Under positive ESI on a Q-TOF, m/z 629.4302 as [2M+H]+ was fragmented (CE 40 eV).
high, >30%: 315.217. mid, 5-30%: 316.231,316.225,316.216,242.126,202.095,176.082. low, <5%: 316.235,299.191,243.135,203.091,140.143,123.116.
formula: C18H26N4O
precursor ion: C36H53N8O2+
name: 7-methyl-2-[(2,2,6,6-tetramethylpiperidin-4-yl)amino]-4H-pyrido[1,2-a]pyrimidin-4-one
smiles: Cc1ccc2nc(NC3CC(C)(C)NC(C)(C)C3)cc(=O)n2c1
